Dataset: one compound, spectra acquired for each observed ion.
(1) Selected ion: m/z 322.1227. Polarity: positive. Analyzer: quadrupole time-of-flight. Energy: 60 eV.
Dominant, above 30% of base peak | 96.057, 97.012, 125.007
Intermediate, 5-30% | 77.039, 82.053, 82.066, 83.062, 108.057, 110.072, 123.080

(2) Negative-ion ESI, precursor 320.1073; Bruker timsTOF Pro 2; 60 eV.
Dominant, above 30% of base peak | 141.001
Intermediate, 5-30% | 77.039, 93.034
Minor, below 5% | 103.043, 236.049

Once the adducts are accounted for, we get 321.1154 from 322.1227 as [M+H]+; 321.1146 from 320.1073 as [M-H]-.
Q: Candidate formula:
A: C15H19N3O3S
Q: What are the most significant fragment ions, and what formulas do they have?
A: from the [M-H]- precursor, 141.001 C6H5O2S-, 103.043 C7H5N-, 77.039 C6H5-
Q: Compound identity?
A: N-[5-methyl-1-(oxan-4-yl)-1H-pyrazol-4-yl]benzenesulfonamide
Q: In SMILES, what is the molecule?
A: Cc1c(NS(=O)(=O)c2ccccc2)cnn1C1CCOCC1
